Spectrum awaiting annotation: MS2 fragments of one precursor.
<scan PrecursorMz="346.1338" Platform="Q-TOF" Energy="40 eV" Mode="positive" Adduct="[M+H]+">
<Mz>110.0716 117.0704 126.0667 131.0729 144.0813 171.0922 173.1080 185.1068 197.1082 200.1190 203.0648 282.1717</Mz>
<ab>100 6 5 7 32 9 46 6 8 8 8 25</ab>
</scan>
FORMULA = C16H19N5O2S
RDBE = 10
GROUPS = benzene ring, imidazole
SMILES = c1(-n2ccnc2S(=O)(=O)Cc2nnc(C)n2C)cc(C)ccc1C
NAME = 3-({[1-(2,5-dimethylphenyl)-1H-imidazol-2-yl]sulfonyl}methyl)-4,5-dimethyl-4H-1,2,4-triazole
